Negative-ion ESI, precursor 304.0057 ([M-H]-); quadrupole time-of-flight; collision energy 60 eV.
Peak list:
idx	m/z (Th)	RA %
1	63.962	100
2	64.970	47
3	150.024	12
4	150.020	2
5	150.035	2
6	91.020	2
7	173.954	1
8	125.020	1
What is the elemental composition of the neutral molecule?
C11H12ClNO5S
Which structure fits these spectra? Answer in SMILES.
O1CCN(S(=O)(=O)c2cc(C(=O)O)ccc2Cl)CC1
